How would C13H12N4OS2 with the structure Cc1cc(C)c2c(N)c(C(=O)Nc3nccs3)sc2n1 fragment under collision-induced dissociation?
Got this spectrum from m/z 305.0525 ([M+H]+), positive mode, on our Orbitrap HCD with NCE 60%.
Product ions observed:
101.017   0.16
126.996   0.13
133.076   0.14
150.037   0.38
152.053   0.06
177.048   1.00
179.064   0.20
205.043   0.57
